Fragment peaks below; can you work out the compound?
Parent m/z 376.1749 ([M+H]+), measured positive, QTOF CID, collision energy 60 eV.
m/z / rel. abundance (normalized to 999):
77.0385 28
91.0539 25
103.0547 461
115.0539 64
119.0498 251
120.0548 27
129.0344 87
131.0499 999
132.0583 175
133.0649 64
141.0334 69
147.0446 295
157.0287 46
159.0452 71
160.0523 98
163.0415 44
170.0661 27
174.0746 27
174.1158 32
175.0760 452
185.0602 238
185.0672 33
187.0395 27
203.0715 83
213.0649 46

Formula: C20H25NO6
Groups: carboxylic acid; amide; benzene ring
Smiles: O1CCC(N(CCC(=O)O)C(=O)C2CC2c2ccc3c(c2)OCCO3)CC1
